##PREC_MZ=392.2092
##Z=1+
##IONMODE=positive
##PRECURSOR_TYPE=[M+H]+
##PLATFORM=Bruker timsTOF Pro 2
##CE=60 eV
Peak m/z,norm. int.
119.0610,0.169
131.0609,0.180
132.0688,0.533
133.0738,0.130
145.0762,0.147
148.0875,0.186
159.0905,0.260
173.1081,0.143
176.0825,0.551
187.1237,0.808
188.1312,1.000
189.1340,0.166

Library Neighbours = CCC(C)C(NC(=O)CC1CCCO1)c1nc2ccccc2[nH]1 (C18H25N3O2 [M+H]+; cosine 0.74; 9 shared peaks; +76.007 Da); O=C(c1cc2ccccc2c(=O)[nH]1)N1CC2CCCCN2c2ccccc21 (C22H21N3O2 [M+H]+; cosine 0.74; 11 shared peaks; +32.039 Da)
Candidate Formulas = C16H30ClF4N3O (+1.5 ppm), C22H25N5O2 (+2.8 ppm), C16H33ClF3N3S (-4.2 ppm); 63 CHNOPSFCl formulas within 10 ppm
Formula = C22H25N5O2
Precursor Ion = C22H26N5O2+
Fragments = 188.1312 C12H16N2+, 187.1237 C12H15N2+, 176.0825 C9H10N3O+, 159.0905 C10H11N2+, 132.0688 C8H8N2+
Smiles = c1cccc2c1N1CCCCC1CN2C(=O)c1cc(N2CCNC(=O)C2)ccn1
